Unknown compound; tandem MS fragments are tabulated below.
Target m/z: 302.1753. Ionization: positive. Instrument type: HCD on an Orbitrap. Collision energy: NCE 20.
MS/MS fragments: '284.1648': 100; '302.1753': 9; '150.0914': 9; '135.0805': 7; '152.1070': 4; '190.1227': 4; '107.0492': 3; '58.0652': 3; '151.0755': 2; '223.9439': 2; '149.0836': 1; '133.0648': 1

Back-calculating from [M+H]+, 302.1753 - 1.0073 yields a neutral mass of 301.1680 Da.
10 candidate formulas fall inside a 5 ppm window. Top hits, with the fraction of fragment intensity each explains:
C9H25FN5O3P +0.4 ppm, 80%
C18H23NO3 +0.8 ppm, 99%
C11H23N7OS -1.5 ppm, 95%
C8H21F2N7O3 +2.1 ppm, 97%
Since C18H23NO3 explains more fragment intensity than any rival, it was chosen (+0.8 ppm, RDBE 8).
Going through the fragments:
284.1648 C18H22NO2+, loss of water (H2O)
190.1227 C12H16NO+, loss of C6H8O2
152.1070 C9H14NO+, loss of C9H10O2
150.0914 C9H12NO+, loss of C9H12O2
135.0805 C9H11O+, loss of C9H13NO2
Top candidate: isoxsuprine, C18H23NO3, SMILES CC(COc1ccccc1)NC(C)C(O)c1ccc(O)cc1
What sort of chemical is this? Benzene and substituted derivatives / Phenylpropanes
